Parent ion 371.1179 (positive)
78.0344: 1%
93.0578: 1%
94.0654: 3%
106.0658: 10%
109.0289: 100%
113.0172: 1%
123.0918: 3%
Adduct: [M+H]+
Formula: C18H18N4O3S
Smiles: Cc1occc1C(=O)Nc1nc(CC(=O)NCCc2cccnc2)cs1
Instrument: Bruker timsTOF Pro 2
Collision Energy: 60 eV
Ccs: 182.2
